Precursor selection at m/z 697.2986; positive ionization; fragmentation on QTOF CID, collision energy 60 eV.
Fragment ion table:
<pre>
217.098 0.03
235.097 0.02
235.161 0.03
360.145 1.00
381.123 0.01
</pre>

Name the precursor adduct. [2M+Na]+. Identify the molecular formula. C15H20FN5O3. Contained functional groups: amide; pyrrolidine. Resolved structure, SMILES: CN(CC1CC(F)CN1c1nnc(C)o1)C(=O)c1c(C)noc1C.
